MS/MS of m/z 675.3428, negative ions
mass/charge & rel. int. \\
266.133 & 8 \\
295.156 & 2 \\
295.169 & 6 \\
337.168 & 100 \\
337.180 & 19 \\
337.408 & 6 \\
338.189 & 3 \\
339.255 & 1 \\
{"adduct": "[2M-H]-", "neutral_mass": "338.1743", "formula": "C19H22N4O2", "fragments": "337.168 C19H21N4O2-", "smiles": "CC(=O)N1CCCC1C1(NC(=O)c2cc(-c3ccccc3)[nH]n2)CC1", "instrument": "Bruker timsTOF Pro 2", "collision_energy": "40 eV", "ccs": "257.1"}
